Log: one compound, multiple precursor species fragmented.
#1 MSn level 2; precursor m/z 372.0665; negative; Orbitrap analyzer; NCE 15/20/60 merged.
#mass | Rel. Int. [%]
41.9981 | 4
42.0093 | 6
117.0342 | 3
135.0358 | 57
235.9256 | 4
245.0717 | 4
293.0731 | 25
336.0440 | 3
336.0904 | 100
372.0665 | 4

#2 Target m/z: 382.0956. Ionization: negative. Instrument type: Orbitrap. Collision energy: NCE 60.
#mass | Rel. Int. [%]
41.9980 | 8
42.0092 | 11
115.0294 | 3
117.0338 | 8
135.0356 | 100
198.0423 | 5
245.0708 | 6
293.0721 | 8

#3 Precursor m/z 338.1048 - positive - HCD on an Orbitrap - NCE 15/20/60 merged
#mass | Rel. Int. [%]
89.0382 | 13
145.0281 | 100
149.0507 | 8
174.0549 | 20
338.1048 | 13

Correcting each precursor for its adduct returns 337.0971 from 372.0665 as [M+Cl]-; 337.0974 from 382.0956 as [M+HCOO]-; 337.0975 from 338.1048 as [M+H]+.
Which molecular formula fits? C17H12FN5O2
For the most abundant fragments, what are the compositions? from the [M+H]+ precursor, 174.0549 C10H8NO2+; 145.0281 C9H5O2+; 89.0382 C7H5+
SMILES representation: O=C(NCc1nnnn1-c1ccc(F)cc1)c1cc2ccccc2o1
